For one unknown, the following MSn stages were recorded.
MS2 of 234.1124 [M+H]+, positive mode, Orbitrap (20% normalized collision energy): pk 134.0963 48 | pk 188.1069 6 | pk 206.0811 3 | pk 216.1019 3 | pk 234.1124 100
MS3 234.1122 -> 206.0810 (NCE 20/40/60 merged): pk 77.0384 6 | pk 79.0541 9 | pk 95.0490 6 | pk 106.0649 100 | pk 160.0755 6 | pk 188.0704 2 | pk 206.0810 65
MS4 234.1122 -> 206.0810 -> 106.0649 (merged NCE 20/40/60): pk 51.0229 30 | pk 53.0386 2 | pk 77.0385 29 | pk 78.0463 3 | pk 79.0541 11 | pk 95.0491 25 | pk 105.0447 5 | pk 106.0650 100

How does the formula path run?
C13H16NO3+ -(C2H4)-> C11H12NO3+ -(C4H4O3)-> C7H8N+
Molecular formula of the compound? C13H15NO3. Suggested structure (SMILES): CCc1ccccc1N1CC(C(=O)O)CC1=O. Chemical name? 1-(2-ethylphenyl)-5-oxopyrrolidine-3-carboxylic acid.
